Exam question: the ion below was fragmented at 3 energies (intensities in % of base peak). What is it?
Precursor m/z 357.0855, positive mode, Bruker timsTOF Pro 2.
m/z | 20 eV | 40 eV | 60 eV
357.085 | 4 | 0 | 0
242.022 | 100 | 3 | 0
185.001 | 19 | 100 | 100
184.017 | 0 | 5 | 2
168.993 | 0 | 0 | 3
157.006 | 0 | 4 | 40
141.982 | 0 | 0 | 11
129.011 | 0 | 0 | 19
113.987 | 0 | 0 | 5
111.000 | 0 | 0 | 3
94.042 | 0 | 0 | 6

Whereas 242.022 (C10H9ClNO4+) is the most intense fragment under gentle conditions, 185.001 (C8H6ClO3+) prevails under harsh ones.
Question: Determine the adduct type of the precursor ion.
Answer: [M+H]+
Question: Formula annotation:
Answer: C15H17ClN2O6
Question: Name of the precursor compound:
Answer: (2R)-1-[4-(carbamoylmethoxy)-3-chloro-5-methoxybenzoyl]pyrrolidine-2-carboxylic acid
Question: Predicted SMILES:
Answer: COc1cc(C(=O)N2CCCC2C(=O)O)cc(Cl)c1OCC(N)=O
